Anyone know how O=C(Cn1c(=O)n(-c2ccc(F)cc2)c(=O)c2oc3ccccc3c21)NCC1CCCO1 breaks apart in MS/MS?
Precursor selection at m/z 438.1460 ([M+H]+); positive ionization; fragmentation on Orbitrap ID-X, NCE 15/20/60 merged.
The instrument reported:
mz,intensity
172.0390,100
337.0618,92
190.0497,73
309.0670,18
116.0491,9
438.1456,4
144.0441,3
